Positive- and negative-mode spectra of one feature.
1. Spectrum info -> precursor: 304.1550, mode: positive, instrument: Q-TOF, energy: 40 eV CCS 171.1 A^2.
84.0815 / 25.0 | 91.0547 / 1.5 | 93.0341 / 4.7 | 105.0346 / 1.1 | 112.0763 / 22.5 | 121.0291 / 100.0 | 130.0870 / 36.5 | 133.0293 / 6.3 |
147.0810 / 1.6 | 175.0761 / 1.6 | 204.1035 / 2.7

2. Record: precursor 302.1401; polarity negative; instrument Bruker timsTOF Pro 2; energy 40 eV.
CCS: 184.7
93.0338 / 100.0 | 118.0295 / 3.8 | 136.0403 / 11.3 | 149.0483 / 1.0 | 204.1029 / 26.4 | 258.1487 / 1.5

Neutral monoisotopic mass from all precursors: 303.1477 from 304.1550 as [M+H]+, 303.1474 from 302.1401 as [M-H]-.
formula: C17H21NO4
fragments: from the [M+H]+ precursor, 133.0293 C8H5O2+; 130.0870 C6H12NO2+; 121.0291 C7H5O2+; 112.0763 C6H10NO+; 84.0815 C5H10N+
name: 1-[2-(cyclopropylmethoxy)benzoyl]-3-methylpyrrolidine-3-carboxylic acid
smiles: CC1(C(=O)O)CCN(C(=O)c2ccccc2OCC2CC2)C1
